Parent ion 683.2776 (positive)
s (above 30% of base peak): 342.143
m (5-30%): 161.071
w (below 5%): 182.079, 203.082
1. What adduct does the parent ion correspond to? [2M+H]+
2. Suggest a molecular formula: C16H18F3N3O2
3. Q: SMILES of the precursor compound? c1(CCC(=O)N(CC=C)CC(F)(F)F)c(C)[nH]c(=O)c(C#N)c1C
4. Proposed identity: 3-(5-cyano-2,4-dimethyl-6-oxo-1,6-dihydropyridin-3-yl)-N-(prop-2-en-1-yl)-N-(2,2,2-trifluoroethyl)propanamide
5. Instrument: Bruker timsTOF Pro 2
6. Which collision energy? stepped 20/40/60 eV
7. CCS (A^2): 246.7
